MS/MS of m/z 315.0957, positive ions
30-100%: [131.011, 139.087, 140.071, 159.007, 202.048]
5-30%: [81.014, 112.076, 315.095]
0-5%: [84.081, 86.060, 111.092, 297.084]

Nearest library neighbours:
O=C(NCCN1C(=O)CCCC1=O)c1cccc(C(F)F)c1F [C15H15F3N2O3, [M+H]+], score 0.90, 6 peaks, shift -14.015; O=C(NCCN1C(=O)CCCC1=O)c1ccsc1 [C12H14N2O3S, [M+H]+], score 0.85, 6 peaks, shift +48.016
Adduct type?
[M+H]+
What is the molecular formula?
C14H13F3N2O3
Major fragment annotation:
297.084 C14H12F3N2O2+, 202.048 C9H7F3NO+, 139.087 C7H11N2O+, 131.011 C6H2F3+, 112.076 C6H10NO+
Output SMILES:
O=C(NCCN1C(=O)CCCC1=O)c1cc(F)c(F)c(F)c1
Instrument:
Bruker timsTOF Pro 2
CE:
20/40/60 eV combined
Collision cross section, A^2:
166.8
